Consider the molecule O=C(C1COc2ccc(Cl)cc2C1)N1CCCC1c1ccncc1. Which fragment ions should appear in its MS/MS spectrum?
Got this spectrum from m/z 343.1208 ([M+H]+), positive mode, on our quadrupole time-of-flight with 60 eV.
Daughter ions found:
moderate, 5–30 %: 70.065 [C4H8N+] 77.039 [C6H5+] 94.065 [C6H8N+] 120.082 [C8H10N+] 121.077 [C7H9N2+] 131.050 [C9H7O+] 132.058 139.032 [C8H8Cl+] 147.092 [C9H11N2+]
intense, > 30 %: 80.050 [C5H6N+] 103.055 [C8H7+]
